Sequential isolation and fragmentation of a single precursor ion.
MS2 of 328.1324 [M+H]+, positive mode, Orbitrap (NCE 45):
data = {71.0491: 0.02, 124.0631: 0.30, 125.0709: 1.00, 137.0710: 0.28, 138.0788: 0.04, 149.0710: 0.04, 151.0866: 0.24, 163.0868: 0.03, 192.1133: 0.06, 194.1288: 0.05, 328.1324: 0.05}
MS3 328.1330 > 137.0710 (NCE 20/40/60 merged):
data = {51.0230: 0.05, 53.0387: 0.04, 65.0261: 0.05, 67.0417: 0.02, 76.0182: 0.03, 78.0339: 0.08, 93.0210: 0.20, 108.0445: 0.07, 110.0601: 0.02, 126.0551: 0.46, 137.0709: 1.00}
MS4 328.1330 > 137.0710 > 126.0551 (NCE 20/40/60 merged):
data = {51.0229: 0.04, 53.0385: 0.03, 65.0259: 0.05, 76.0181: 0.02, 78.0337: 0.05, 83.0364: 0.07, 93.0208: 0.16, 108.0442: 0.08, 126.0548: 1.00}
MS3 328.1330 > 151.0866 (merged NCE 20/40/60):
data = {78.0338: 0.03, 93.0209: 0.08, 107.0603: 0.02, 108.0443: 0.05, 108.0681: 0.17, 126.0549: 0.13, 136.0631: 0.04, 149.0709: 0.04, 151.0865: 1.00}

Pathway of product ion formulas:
C14H22N3O4S+ -(C7H13NO3S)-> C7H9N2O+
C14H22N3O4S+ -(C6H11NO3S)-> C8H11N2O+
1. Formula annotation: C14H21N3O4S
2. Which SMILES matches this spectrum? COc1ccnc(N2CCN(S(=O)(=O)C3CCOC3)CC2)c1
